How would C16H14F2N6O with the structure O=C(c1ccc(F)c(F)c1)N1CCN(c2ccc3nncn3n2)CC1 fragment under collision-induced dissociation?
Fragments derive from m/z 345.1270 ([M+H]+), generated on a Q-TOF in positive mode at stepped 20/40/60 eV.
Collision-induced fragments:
dominant [30-100%] | 113.0202,141.0151 [C7H3F2O+],345.1268 [C16H15F2N6O+]
intermediate [5-30%] | 121.0517,210.0735 [C11H10F2NO+]
minor [0-5%] | 162.0792
CCS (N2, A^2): 180.3
